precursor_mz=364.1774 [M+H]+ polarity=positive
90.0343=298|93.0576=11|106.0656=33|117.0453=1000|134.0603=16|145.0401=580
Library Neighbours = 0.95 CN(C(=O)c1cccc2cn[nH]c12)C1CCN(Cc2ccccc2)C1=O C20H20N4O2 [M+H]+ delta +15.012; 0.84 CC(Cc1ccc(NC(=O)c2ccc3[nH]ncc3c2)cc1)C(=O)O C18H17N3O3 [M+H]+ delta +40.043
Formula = C20H21N5O2
Fragments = 145.0401 C8H5N2O+; 117.0453 C7H5N2+; 106.0656 C7H8N+; 90.0343 C6H4N+
Smiles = O=C(CCc1cccnc1)NC1CCN(C(=O)c2cccc3[nH]ncc23)C1
Name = N-[(3R)-1-(1H-indazole-4-carbonyl)pyrrolidin-3-yl]-3-(pyridin-3-yl)propanamide
Instrument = Bruker timsTOF Pro 2
Collision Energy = 60 eV
Ccs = 181.0
